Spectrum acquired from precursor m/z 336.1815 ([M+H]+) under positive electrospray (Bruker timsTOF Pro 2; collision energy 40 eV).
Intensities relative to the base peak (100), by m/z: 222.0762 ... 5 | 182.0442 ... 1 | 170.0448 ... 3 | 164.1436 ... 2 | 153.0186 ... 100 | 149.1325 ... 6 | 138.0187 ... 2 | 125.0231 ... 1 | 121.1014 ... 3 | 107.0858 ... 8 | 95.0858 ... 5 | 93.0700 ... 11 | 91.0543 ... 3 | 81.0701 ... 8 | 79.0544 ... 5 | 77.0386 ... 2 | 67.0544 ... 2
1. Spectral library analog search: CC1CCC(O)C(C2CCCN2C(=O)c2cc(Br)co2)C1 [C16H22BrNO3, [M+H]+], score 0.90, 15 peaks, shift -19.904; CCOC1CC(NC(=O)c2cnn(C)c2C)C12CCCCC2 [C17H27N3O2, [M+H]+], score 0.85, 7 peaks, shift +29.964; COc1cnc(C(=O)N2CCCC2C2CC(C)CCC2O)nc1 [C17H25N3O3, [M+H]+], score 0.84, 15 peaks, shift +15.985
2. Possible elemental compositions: C15H26FNO6 (-0.6 ppm), C18H25NO5 (+2.8 ppm), C8H24ClF2N9O (-5.4 ppm); 25 CHNOPSFCl formulas within 10 ppm
3. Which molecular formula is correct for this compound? C18H25NO5
4. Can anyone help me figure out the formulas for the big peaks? 153.0186 C7H5O4+, 149.1325 C11H17+, 107.0858 C8H11+, 93.0700 C7H9+, 81.0701 C6H9+
5. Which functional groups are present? ester, amide, alcohol, methoxy, pyrrolidine, furan
6. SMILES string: COC(=O)c1ccc(C(=O)N2CCCC2C2CC(C)CCC2O)o1
7. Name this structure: methyl 5-[2-(2-hydroxy-5-methylcyclohexyl)pyrrolidine-1-carbonyl]furan-2-carboxylate
